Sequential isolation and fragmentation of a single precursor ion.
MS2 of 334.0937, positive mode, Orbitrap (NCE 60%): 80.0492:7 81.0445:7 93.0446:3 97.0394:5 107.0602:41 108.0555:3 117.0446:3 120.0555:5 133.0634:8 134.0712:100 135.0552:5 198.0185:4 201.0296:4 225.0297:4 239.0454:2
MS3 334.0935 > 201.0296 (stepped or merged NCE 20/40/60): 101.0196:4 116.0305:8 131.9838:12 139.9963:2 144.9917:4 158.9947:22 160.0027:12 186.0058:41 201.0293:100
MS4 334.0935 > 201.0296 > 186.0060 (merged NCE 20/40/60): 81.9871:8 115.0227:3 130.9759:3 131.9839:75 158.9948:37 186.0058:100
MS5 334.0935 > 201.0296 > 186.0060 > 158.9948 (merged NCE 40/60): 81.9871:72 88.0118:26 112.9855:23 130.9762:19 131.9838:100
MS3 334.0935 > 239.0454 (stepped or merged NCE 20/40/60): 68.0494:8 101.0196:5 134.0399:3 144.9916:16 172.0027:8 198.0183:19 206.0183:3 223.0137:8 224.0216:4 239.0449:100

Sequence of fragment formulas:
C15H14F2N5S+ -(C7H7N3)-> C8H7F2N2S+ -(CH3)-> C7H4F2N2S+ -(CHN)-> C6H3F2NS+
C15H14F2N5S+ -(C4H5N3)-> C11H9F2N2S+
1. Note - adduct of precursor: [M+H]+
2. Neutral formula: C15H13F2N5S
3. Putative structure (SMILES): N1(c2cnccn2)CC(N(C)c2nc3c(F)cc(F)cc3s2)C1
